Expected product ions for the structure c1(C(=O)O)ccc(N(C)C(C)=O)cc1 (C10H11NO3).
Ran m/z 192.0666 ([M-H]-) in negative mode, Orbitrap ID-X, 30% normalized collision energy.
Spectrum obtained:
**s [above 30% of base peak]** 41.0031 [C2HO-]	106.0664 [C7H8N-]	148.0771 [C9H10NO-]
**w [below 5%]** 59.0138	192.0668 [C10H10NO3-]
